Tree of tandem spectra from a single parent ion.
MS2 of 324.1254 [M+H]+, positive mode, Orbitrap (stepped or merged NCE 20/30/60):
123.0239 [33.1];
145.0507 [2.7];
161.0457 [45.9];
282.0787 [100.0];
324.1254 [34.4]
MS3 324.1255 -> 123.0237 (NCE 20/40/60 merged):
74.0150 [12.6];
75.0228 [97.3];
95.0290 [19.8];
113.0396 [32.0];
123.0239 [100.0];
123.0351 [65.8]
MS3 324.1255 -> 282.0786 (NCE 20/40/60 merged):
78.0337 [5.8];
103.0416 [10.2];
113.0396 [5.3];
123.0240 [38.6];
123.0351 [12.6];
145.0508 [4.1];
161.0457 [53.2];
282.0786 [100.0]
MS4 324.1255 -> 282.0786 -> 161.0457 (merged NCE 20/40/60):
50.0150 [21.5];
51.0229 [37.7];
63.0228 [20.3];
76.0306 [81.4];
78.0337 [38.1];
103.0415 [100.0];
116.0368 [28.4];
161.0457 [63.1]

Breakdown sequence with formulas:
C17H15FN5O+ -(C3H6)-> C14H9FN5O+
- Molecular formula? C17H14FN5O
- Can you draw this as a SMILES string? CC(C)n1nnc2ccc(-c3noc(-c4ccc(F)cc4)n3)cc21
- Exam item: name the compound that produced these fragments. 6-[5-(4-FLUOROPHENYL)-1,2,4-OXADIAZOL-3-YL]-1-(PROPAN-2-YL)-1H-1,2,3-BENZOTRIAZOLE
